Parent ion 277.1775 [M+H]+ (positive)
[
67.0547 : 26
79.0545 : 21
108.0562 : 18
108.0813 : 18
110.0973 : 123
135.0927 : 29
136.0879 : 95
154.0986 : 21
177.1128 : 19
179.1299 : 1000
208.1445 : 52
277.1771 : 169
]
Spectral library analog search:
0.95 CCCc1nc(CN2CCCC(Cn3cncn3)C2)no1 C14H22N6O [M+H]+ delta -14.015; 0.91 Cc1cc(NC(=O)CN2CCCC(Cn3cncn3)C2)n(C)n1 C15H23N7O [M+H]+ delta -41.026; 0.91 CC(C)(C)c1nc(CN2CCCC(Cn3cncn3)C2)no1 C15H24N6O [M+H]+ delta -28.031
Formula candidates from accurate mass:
C13H20N6O (+1.3 ppm), C10H21FN6O2 (-2.8 ppm), C13H28N2S2 (+3.0 ppm), C8H20F4N6 (+6.0 ppm), C15H29ClS (+8.6 ppm); 12 CHNOPSFCl formulas within 10 ppm
Which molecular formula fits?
C13H20N6O
Groups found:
tertiary amine, piperidine
Compound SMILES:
CCc1nc(CN2CCCC(Cn3cncn3)C2)no1
Instrument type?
Bruker timsTOF Pro 2
Which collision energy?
20/40/60 eV combined
CCS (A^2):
162.3
